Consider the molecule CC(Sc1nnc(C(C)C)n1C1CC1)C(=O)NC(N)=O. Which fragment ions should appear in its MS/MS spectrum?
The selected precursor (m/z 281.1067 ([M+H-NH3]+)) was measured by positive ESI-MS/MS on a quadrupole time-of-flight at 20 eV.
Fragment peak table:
strong (> 30 %): 238.101, 281.107 | medium (5–30 %): 111.092, 139.087, 170.075, 210.106 | weak (≤ 5 %): 155.051, 168.060, 183.083, 184.091, 240.099
